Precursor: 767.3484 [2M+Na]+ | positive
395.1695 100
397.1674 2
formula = C19H24N4O4
rdbe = 10
instrument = Bruker timsTOF Pro 2
collision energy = stepped 20/40/60 eV
ccs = 264.6
